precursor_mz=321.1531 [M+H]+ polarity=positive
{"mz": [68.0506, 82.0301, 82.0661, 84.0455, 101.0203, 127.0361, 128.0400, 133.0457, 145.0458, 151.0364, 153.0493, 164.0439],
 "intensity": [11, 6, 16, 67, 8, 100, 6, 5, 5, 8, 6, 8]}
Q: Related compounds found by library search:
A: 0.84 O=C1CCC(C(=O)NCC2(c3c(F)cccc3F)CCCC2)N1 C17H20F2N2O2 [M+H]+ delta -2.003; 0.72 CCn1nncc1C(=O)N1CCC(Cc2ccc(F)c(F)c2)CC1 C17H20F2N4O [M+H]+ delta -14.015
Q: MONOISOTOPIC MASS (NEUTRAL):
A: 320.1449
Q: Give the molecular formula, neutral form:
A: C16H18F2N4O
Q: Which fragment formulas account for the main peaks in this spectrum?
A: 151.0364 C9H5F2+, 127.0361 C7H5F2+, 84.0455 C4H6NO+, 82.0661 C5H8N+, 68.0506 C4H6N+
Q: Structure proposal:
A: Cn1cc(C(=O)N2CCC(Cc3ccc(F)c(F)c3)CC2)nn1
Q: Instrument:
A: Bruker timsTOF Pro 2
Q: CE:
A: 60 eV
Q: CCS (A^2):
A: 177.0
